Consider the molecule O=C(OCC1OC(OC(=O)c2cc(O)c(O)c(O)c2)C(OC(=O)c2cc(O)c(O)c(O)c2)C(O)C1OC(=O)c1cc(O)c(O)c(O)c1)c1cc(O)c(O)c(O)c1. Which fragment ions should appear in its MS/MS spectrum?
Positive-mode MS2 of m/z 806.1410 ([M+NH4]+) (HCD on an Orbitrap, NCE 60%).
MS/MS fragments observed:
50.015 2
51.023 2
79.018 14 C5H3O+
97.028 3 C5H5O2+
107.012 3 C6H3O2+
125.023 6 C6H5O3+
143.034 12 C6H7O4+
153.018 100 C7H5O4+
